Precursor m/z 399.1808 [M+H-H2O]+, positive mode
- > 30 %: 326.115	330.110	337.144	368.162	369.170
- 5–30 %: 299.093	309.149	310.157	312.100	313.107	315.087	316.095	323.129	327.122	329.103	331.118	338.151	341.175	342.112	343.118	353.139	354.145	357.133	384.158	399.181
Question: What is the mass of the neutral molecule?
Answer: 416.1835
Question: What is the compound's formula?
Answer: C23H28O7
Question: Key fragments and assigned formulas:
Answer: 368.162 C22H24O5+; 337.144 C21H21O4+; 330.110 C18H18O6+
Question: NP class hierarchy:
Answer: Shikimates and Phenylpropanoids > Lignans
Question: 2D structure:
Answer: COc1cc2c(c(OC)c1OC)-c1c(cc3c(c1OC)OCO3)CC(C)C(C)(O)C2
Question: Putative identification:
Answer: Schisandrol B
Question: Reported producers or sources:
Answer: Schisandra chinensis, Kadsura interior, Kadsura heteroclita, Schisandra sphenanthera, among others
Question: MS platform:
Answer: Orbitrap ID-X
Question: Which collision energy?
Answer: NCE 30
